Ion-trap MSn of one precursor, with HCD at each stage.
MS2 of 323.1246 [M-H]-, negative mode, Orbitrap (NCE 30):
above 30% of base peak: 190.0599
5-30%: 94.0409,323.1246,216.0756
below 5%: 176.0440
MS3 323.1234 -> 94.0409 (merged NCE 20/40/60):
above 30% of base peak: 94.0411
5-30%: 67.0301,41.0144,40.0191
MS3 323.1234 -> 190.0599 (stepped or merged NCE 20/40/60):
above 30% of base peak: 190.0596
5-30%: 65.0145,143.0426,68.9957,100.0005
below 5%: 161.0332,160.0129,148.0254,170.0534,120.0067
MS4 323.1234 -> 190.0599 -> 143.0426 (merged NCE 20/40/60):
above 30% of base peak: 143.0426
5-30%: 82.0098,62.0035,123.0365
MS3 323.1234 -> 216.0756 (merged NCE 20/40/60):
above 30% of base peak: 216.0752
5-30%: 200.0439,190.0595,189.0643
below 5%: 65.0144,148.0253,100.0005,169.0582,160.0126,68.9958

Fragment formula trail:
C14H14F3N6- -(C10H10F3N3)-> C4H4N3-
C14H14F3N6- -(C7H7N3)-> C7H7F3N3- -(CH2FN)-> C6H5F2N2-
C14H14F3N6- -(C5H5N3)-> C9H9F3N3-
- Give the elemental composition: C14H15F3N6
- Molecular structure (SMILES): Cc1nc(N(C)C2CN(c3cnccn3)C2)cc(C(F)(F)F)n1
